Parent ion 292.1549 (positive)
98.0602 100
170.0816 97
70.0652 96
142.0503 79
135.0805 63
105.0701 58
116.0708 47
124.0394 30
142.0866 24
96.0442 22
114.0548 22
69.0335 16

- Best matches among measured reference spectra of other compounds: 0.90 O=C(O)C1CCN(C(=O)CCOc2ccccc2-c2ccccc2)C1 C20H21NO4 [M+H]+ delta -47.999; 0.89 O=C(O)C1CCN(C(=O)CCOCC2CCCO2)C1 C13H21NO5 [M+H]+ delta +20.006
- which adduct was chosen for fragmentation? [M+H]+
- Formula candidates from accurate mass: C16H21NO4 (+1.9 ppm), C11H22ClN5O2 (+4.9 ppm), C9H18FN7O3 (+7.2 ppm), C7H20F3N7S (+8.0 ppm), C13H25NO4S (-9.6 ppm); 17 CHNOPSFCl formulas within 10 ppm
- Formula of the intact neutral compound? C16H21NO4
- Major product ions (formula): 170.0816 C8H12NO3+; 142.0503 C6H8NO3+; 135.0805 C9H11O+; 124.0394 C6H6NO2+; 116.0708 C5H10NO2+; 105.0701 C8H9+; 98.0602 C5H8NO+; 70.0652 C4H8N+
- Moieties: carboxylic acid; amide; benzene ring; pyrrolidine
- Structure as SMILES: Cc1cccc(OCCC(=O)N2CCC(C(=O)O)C2)c1C
- Instrument: Bruker timsTOF Pro 2
- Which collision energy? 40 eV
- CCS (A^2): 172.6
